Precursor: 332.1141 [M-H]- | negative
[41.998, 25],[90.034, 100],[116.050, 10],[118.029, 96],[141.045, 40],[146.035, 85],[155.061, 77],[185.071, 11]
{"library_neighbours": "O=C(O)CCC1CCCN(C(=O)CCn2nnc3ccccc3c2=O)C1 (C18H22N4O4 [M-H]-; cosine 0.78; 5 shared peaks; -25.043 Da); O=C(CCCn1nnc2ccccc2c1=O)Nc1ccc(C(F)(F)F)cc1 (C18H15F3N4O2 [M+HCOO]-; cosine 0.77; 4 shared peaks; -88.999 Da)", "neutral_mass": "333.1226", "candidate_formulas": "C13H15F4N5O (+0.3 ppm), C18H15N5O2 (-3.6 ppm), C11H20F4N3O2P (-4.7 ppm); 30 CHNOPSFCl formulas within 5 ppm", "formula": "C18H15N5O2", "fragments": "185.071 C11H9N2O-, 155.061 C10H7N2-, 146.035 C7H4N3O-, 141.045 C9H5N2-, 116.050 C8H6N-, 41.998 CNO-", "rdbe": "14", "smiles": "c12ccccc1c(=O)n(CCNC(=O)c1c[nH]c3ccccc13)nn2", "instrument": "Orbitrap ID-X", "collision_energy": "NCE 60%"}
